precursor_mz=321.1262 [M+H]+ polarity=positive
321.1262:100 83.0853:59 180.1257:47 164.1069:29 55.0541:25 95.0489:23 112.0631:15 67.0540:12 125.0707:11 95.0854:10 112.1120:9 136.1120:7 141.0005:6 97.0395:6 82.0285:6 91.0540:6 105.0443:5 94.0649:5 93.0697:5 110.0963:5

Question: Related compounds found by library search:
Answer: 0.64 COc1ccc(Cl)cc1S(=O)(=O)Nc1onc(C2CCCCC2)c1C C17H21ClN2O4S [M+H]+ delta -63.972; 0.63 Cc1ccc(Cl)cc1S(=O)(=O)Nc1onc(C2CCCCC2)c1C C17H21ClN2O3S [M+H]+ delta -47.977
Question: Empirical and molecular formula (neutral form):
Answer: C16H20N2O3S
Question: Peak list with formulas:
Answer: 180.1257 C10H16N2O+; 164.1069 C10H14NO+; 136.1120 C9H14N+; 125.0707 C6H9N2O+; 112.0631 C5H8N2O+; 83.0853 C6H11+; 67.0540 C5H7+; 55.0541 C4H7+
Question: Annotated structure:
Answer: Cc1c(C2CCCCC2)noc1NS(=O)(=O)c1ccccc1
Question: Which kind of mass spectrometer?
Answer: Orbitrap ID-X, MSn scans merged into one pseudo-MS2
Question: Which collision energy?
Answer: NCE 20/30/40/60 merged
